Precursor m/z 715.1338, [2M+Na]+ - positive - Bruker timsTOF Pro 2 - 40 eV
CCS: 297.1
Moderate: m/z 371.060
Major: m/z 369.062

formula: C17H15ClN2O4
